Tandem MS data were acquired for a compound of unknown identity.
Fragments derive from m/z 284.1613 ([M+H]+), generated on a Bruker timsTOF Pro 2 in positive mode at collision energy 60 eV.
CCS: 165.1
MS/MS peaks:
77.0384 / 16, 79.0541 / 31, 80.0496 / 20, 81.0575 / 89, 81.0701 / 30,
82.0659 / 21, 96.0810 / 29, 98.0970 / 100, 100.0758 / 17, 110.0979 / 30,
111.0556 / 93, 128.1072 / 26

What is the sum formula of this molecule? C13H21N3O4
Translate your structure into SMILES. C1C(O)CCC(C)N1C(=O)COCc1nc(CC)no1
